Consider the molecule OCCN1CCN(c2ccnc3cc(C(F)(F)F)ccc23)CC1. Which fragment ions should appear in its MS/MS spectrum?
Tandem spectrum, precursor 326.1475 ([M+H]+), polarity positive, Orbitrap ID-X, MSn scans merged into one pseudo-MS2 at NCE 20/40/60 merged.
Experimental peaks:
MAJOR [above 30% of base peak]: 326.147	239.079 | MODERATE [5-30%]: 225.063	224.056	212.068	211.060	198.052	88.076	70.065 | MINOR [below 5%]: 197.045	178.046	84.081
